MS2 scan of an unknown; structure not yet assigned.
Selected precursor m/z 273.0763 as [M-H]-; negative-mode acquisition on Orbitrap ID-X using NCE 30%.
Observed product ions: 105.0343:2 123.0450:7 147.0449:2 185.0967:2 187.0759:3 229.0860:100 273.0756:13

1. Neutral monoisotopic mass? 274.0841
2. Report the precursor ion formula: C15H13O5-
3. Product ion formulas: 229.0860 C14H13O3-; 187.0759 C12H11O2-; 123.0450 C7H7O2-
4. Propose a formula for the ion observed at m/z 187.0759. C12H11O2-
5. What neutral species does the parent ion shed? CO2 (carbon dioxide) to 229.0860
6. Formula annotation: C15H14O5
7. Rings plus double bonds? 9
8. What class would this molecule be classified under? Diphenylethers
9. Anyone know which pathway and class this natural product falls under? Shikimates and Phenylpropanoids; Phenolic acids (C6-C1)
10. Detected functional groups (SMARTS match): carboxylic acid, phenol, benzene ring
11. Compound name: 10-deoxygerfelin
12. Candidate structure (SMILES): Cc1cc(O)cc(Oc2cc(C)c(C(=O)O)c(O)c2)c1
13. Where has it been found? Aspergillus fumigatus
